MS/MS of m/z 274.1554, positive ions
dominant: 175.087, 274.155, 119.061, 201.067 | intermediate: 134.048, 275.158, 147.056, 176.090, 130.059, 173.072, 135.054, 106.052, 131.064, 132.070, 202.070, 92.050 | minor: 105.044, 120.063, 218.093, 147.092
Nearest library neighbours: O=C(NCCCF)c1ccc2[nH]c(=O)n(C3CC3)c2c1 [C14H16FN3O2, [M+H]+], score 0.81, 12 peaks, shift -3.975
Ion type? [M+H]+
What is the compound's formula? C15H19N3O2
Structure, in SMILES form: CC(C)CNC(=O)c1ccc2[nH]c(=O)n(C3CC3)c2c1
Compound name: 3-cyclopropyl-N-(2-methylpropyl)-2-oxo-2,3-dihydro-1H-1,3-benzodiazole-5-carboxamide
MS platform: Bruker timsTOF Pro 2
Collision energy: 20/40/60 eV combined
CCS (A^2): 169.1
